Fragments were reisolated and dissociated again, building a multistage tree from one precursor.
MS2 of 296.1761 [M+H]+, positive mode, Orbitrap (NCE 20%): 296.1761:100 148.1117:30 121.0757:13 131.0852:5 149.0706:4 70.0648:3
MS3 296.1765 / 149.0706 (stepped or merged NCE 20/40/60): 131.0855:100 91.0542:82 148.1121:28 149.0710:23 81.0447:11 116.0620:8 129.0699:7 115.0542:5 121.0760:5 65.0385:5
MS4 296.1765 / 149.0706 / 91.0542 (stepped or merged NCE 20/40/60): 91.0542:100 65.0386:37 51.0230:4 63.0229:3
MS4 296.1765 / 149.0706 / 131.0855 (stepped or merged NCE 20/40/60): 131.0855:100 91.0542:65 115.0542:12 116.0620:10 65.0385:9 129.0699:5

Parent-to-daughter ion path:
C18H22N3O+, minus C10H13N gives C8H9N2O+, minus CH2N2O gives C7H7+
Formula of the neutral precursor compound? C18H21N3O
Putative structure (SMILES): O=C(C1CCc2[nH]ncc2C1)N1CCCC1c1ccccc1
